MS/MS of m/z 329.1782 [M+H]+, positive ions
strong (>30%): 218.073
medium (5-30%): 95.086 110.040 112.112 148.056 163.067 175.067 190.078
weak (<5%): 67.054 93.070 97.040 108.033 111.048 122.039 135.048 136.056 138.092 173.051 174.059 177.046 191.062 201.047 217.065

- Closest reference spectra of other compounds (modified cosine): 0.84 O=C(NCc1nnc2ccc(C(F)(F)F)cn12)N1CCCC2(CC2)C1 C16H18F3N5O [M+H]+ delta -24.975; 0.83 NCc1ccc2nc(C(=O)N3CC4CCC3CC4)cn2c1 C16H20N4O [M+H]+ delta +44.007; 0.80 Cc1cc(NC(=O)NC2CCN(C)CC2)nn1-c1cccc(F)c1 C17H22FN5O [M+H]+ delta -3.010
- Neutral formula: C18H21FN4O
- What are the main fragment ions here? 218.073 C11H9FN3O+; 190.078 C10H9FN3+; 175.067 C10H8FN2+; 163.067 C9H8FN2+; 112.112 C7H14N+; 95.086 C7H11+
- Resolved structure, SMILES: Cc1c(NC(=O)N2CC3CCCC3C2)cnn1-c1ccc(F)cc1
- Instrument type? Bruker timsTOF Pro 2
- CE: 40 eV
- Collision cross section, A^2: 185.7
